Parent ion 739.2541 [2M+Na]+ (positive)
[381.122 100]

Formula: C22H18N2O3
Fragments: 381.122 C22H18N2NaO3+
Instrument: Bruker timsTOF Pro 2
Collision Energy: 40 eV
Ccs: 260.4
